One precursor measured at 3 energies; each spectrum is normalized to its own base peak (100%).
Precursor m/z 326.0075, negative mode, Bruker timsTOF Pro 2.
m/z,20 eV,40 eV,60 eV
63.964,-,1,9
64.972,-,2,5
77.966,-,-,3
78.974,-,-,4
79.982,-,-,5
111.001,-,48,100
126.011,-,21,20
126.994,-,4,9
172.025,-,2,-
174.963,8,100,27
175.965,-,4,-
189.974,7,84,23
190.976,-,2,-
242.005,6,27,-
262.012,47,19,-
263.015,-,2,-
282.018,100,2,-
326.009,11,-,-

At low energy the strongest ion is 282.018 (C10H11ClF2NO2S-), but at high energy 111.001 (C6H4Cl-) outgrows it.
Adduct: [M-H]-
Fragments: 282.018 C10H11ClF2NO2S-; 242.005 C10H9ClNO2S-; 189.974 C6H5ClNO2S-; 174.963 C6H4ClO2S-; 111.001 C6H4Cl-
Formula: C11H12ClF2NO4S
Smiles: Clc1cc(C(=O)O)ccc1S(=O)(=O)NCC(F)(F)CC
